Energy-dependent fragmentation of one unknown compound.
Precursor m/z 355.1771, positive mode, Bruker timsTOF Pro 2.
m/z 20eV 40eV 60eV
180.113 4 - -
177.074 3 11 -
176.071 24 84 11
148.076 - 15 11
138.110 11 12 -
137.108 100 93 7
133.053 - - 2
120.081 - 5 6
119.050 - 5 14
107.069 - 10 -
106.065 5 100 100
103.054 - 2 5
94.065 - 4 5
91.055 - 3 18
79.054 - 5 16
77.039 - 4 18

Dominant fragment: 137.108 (C8H13N2+) at low energy, 106.065 (C7H8N+) at high energy.
ADDUCT: [M+H]+
FRAGMENTS: 176.071 C10H10NO2+, 148.076 C9H10NO+, 137.108 C8H13N2+, 119.050 C8H7O+, 106.065 C7H8N+, 91.055 C7H7+, 79.054 C6H7+, 77.039 C6H5+
FORMULA: C19H22N4O3
SMILES: Cc1ccc(CN(C)C(=O)NC(C)c2ccc3c(c2)NC(=O)CO3)nc1
